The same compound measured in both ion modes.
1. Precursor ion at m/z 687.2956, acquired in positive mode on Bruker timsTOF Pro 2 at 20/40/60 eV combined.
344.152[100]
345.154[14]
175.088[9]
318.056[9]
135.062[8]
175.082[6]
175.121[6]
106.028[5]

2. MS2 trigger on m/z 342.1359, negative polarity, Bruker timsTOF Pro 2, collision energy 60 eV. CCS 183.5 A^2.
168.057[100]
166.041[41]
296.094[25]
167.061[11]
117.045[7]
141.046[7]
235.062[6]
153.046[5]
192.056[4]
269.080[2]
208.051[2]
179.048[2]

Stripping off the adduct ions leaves 343.1442 from 687.2956 as [2M+H]+; 343.1432 from 342.1359 as [M-H]-.
Which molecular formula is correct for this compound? C20H17N5O. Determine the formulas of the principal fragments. from the [2M+H]+ precursor, 344.152 C20H18N5O+; 175.088 C10H11N2O+; 106.028 C6H4NO+. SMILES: N#Cc1cnc2ccccc2c1NC1CCN(C(=O)c2ccccn2)C1.
